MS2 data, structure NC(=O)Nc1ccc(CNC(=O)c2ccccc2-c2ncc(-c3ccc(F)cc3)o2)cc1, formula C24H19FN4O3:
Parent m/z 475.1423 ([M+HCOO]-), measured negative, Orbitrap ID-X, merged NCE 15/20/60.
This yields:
BIG PEAKS, over 30%:
44.998, 281.073, 429.137
MID-SIZE PEAKS, 5 to 30%:
41.998, 157.040, 185.035, 237.083, 238.067, 253.054, 254.062
SMALL PEAKS, up to 5%:
102.034, 158.048, 263.062, 280.065, 412.110
